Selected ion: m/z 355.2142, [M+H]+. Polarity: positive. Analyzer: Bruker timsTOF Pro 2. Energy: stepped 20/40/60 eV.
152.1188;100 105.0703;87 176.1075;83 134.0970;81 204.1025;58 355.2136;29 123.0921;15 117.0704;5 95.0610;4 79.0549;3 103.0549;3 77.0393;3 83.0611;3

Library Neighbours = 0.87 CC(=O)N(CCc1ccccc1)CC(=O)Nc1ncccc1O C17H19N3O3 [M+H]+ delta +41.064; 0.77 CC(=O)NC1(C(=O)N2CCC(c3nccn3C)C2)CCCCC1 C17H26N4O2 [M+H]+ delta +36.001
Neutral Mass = 354.2056
Formula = C20H26N4O2
Smiles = CC(=O)N(CCc1ccccc1)CC(=O)N1CCC(c2nccn2C)C1
